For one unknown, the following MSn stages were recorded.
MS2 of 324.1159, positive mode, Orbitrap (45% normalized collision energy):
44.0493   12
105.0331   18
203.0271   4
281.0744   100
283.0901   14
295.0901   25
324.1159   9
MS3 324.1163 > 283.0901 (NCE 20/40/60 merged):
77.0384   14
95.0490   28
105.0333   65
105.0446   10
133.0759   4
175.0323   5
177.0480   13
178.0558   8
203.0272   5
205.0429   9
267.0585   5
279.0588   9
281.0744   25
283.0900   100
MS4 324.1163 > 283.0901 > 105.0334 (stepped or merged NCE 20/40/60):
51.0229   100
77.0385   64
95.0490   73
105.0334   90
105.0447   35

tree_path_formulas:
C18H18N3OS+ -(C2H3N)-> C16H15N2OS+ -(C9H10N2S)-> C7H5O+
ADDUCT	[M+H]+
FORMULA	C18H17N3OS
NAME	6-methyl-2-[(2-oxo-2-phenylethyl)sulfanyl]-5,6,7,8-tetrahydro[1,6]naphthyridine-3-carbonitrile
SMILES	CN1CCc2nc(SCC(=O)c3ccccc3)c(C#N)cc2C1
